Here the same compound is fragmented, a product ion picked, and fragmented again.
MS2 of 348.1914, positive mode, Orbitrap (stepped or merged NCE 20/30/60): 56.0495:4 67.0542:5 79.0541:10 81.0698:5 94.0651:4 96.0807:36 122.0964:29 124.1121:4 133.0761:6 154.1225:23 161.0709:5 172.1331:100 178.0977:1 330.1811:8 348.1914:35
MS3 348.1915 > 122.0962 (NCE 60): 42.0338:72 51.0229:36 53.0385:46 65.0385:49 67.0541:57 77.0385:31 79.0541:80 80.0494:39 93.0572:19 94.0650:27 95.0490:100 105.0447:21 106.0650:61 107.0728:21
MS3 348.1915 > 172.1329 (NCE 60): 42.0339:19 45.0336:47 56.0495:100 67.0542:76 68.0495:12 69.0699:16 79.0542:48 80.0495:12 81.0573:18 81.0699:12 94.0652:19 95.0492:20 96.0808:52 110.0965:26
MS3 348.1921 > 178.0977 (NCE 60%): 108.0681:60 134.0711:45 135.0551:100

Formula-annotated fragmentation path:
C18H26N3O4+ -(C10H14N2O4)-> C8H12N+
C18H26N3O4+ -(C9H8N2O2)-> C9H18NO2+
C18H26N3O4+ -(C9H14O3)-> C9H12N3O+
Adduct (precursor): [M+H]+. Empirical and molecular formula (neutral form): C18H25N3O4. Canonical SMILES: COCC1(O)CCN(C(C)C(=O)N2CC(=O)Nc3ccccc32)CC1.
